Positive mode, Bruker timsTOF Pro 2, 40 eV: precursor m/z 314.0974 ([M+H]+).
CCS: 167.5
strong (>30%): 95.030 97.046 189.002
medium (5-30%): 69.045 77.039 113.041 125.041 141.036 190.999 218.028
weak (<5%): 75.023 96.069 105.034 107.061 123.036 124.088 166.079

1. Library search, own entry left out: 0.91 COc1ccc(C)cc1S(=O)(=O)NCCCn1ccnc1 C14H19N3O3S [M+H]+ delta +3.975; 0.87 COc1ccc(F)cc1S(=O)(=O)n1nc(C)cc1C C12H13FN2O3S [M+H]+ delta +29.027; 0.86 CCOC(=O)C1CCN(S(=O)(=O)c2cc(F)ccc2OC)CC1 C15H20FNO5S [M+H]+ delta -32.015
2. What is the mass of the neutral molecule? 313.0896
3. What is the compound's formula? C13H16FN3O3S
4. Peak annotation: 218.028 C8H9FNO3S+, 189.002 C7H6FO3S+, 125.041 C7H6FO+, 113.041 C6H6FO+, 97.046 C6H6F+, 95.030 C6H4F+, 77.039 C6H5+, 69.045 C3H5N2+
5. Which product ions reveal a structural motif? 77.039 = phenyl
6. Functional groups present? methoxy; sulfonamide; benzene ring; imidazole; aryl fluoride
7. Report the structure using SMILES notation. c1(OC)ccc(F)cc1S(=O)(=O)NCCCn1ccnc1
8. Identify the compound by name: 5-fluoro-N-[3-(1H-imidazol-1-yl)propyl]-2-methoxybenzene-1-sulfonamide
